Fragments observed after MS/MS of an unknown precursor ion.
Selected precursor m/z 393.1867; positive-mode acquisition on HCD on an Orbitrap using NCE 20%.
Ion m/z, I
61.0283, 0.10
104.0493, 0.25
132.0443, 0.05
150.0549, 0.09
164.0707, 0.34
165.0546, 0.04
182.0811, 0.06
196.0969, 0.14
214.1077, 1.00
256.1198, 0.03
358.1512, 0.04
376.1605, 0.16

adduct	[M+NH4]+
fragments	214.1077 C10H16NO4+, 164.0707 C9H10NO2+, 104.0493 C7H6N+
formula	C16H25NO9
rdbe	5
name	Simmondsin
smiles	C1(=CC#N)C(OC2OC(CO)C(O)C(O)C2O)CC(OC)C(OC)C1O
